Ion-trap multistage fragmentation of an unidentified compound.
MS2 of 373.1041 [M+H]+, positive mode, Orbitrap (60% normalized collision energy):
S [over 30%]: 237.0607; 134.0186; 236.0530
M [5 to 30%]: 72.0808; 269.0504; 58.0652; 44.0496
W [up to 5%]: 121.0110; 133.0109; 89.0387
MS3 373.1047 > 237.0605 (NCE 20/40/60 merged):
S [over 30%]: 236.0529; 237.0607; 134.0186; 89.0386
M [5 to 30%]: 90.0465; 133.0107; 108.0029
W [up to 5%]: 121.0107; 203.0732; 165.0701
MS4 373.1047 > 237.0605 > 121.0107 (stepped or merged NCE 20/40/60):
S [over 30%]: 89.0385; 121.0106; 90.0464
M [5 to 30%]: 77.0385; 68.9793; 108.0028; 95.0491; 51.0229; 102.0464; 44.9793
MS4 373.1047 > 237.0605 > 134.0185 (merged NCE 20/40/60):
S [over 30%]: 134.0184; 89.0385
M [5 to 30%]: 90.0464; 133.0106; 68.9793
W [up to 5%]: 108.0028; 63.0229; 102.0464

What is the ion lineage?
C19H21N2O2S2+ -(C4H10NO2S)-> C15H11NS+
formula: C19H20N2O2S2
smiles: CCN(CC)S(=O)(=O)c1cccc(-c2csc(-c3ccccc3)n2)c1
name: N,N-diethyl-3-(2-phenyl-1,3-thiazol-4-yl)benzenesulfonamide
